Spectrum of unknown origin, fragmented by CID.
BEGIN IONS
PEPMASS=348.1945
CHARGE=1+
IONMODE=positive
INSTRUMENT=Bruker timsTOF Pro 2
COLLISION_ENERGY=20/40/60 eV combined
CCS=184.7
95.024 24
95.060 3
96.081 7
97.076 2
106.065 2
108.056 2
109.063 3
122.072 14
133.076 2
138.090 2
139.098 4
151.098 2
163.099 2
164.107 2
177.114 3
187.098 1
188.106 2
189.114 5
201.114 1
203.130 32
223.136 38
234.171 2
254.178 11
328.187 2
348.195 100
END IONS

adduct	[M+H]+
neutral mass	347.1870
precursor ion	C16H23FN7O+
formula	C16H22FN7O
rdbe	9
smiles	CN(CC1CC(F)CN1c1ccnc(N(C)C)n1)C(=O)c1cn[nH]c1
